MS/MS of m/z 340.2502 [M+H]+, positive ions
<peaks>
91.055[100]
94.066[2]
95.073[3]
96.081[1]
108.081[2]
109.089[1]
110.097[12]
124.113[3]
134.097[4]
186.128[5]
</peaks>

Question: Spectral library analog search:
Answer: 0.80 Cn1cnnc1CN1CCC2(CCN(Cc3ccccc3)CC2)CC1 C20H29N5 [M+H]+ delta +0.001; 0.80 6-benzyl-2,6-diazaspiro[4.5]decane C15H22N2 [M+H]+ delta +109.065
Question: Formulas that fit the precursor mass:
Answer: C20H29N5 (+1.8 ppm), C12H33N7O2S (+3.8 ppm), C14H34ClN5O2 (+8.3 ppm); 14 CHNOPSFCl formulas within 10 ppm
Question: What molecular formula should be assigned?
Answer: C20H29N5
Question: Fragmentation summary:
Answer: 186.128 C13H16N+, 134.097 C9H12N+, 124.113 C8H14N+, 110.097 C7H12N+, 91.055 C7H7+
Question: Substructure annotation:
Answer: tertiary amine, benzene ring, pyrrolidine
Question: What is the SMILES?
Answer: Cc1nnc(CN2CC3(C)CN(Cc4ccccc4)CC3(C)C2)n1C
Question: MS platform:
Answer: Bruker timsTOF Pro 2
Question: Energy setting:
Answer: 60 eV
Question: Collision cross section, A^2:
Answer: 182.3
